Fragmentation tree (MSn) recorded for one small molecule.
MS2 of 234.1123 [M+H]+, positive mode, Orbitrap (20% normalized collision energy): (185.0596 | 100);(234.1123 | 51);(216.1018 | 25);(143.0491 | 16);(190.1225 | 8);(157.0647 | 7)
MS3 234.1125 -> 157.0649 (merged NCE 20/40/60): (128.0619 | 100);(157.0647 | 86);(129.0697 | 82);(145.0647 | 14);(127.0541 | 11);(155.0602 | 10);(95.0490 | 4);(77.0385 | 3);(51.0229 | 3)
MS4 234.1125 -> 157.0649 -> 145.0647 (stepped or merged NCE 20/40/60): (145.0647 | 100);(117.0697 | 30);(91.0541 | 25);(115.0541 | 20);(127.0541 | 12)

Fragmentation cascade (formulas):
C13H16NO3+ -(C2H7NO2)-> C11H9O+ -(C)-> C10H9O+
1. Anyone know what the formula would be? C13H15NO3
2. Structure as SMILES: CN1C(=O)CCC(C(=O)O)C1c1ccccc1
